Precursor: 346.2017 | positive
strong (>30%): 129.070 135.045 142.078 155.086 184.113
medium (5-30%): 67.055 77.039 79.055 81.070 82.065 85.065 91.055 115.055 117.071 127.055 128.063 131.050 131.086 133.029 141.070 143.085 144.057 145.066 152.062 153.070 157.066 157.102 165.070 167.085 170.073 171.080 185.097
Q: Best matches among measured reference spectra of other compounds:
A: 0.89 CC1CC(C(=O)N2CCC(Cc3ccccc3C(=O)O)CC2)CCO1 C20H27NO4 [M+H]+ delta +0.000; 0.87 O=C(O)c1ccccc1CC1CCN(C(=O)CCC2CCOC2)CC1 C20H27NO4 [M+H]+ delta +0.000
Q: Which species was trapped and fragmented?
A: [M+H]+
Q: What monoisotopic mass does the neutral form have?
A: 345.1940
Q: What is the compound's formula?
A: C20H27NO4
Q: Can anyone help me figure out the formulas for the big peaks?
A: 155.086 C12H11+, 135.045 C8H7O2+, 129.070 C10H9+
Q: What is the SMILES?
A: O=C(O)c1ccccc1CC1CCN(C(=O)CC2CCCCO2)CC1
Q: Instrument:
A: Bruker timsTOF Pro 2
Q: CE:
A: 60 eV
Q: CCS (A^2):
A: 188.1
